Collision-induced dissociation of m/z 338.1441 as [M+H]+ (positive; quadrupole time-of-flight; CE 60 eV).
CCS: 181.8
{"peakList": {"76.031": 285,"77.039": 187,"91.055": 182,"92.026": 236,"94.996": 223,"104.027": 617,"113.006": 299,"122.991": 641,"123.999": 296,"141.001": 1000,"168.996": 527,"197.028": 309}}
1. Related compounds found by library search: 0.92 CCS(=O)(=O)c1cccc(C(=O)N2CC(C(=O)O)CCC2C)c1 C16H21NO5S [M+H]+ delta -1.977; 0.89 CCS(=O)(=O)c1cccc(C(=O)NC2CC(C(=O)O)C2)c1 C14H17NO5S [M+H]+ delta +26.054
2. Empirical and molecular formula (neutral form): C17H23NO4S
3. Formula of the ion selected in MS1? C17H24NO4S+
4. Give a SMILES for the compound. CCS(=O)(=O)c1cccc(C(=O)N2CC(C)OC3(CCC3)C2)c1
